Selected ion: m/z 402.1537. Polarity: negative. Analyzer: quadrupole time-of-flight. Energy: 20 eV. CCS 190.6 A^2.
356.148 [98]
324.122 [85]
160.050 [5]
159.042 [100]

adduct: [M+HCOO]-
neutral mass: 357.1552
formula: C18H22F3NO3
smiles: COC(=O)C1(CNC(=O)Cc2ccc(C(F)(F)F)cc2)CCCCC1
